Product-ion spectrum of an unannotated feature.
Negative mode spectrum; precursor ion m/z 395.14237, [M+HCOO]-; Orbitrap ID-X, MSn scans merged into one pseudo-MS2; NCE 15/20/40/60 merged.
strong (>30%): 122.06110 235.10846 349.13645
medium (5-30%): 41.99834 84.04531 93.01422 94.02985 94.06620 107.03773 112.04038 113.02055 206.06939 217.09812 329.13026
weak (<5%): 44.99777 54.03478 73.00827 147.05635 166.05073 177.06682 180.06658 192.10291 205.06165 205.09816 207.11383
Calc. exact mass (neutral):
350.1442
Ion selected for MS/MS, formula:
C19H21F2N2O5-
What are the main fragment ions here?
349.13645 C18H19F2N2O3-, 235.10846 C12H15N2O3-, 122.06110 C7H8NO-
Which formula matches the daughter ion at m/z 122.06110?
C7H8NO-
Neutral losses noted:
CH2O2 (formic acid from the adduct) to 349.13645
Any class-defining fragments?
41.99834 = cyanate
Formula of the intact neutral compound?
C18H20F2N2O3
RDB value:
9
Which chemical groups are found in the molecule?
amide; alcohol; benzene ring; pyridine; aryl fluoride
Putative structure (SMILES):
O=c1cc(C(=O)NC(CC)C(O)c2c(F)cccc2F)cc(CC)[nH]1
